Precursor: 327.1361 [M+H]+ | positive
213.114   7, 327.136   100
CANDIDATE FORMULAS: C16H15FN6O (-1.0 ppm), C8H17ClF2N10 (-1.8 ppm), C11H18N8O2S (+4.5 ppm); 26 CHNOPSFCl formulas within 5 ppm
FORMULA: C16H15FN6O
FRAGMENTS: 213.114 C12H13N4+
GROUPS: pyridine; piperidine; pyrimidine; aryl fluoride
SMILES: Fc1cnc(OC2CCN(c3ncnc4ncccc34)CC2)nc1
INSTRUMENT: Orbitrap ID-X
COLLISION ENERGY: 15% (normalized)
